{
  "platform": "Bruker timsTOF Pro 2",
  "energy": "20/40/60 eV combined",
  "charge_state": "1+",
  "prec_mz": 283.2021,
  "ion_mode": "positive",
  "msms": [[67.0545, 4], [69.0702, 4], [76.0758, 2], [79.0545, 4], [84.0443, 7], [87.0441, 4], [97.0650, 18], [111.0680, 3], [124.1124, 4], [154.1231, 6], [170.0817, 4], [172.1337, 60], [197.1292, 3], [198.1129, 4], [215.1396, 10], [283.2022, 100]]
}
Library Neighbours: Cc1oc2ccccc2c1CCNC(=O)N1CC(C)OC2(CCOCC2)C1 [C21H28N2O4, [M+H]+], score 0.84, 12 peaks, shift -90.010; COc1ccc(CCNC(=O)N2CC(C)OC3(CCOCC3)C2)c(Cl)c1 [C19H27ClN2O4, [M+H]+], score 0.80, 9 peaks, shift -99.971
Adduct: [M+H]+
Neutral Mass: 282.1943
Formula: C15H26N2O3
Precursor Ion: C15H27N2O3+
Fragments: 215.1396 C10H19N2O3+, 172.1337 C9H18NO2+, 170.0817 C8H12NO3+, 154.1231 C9H16NO+, 97.0650 C6H9O+, 87.0441 C4H7O2+, 84.0443 C4H6NO+, 69.0702 C5H9+
Smiles: C1CC2(CCO1)CN(C(=O)NC(C)C1CC1)CC(C)O2
Name: N-[(1R)-1-cyclopropylethyl]-2-methyl-1,9-dioxa-4-azaspiro[5.5]undecane-4-carboxamide
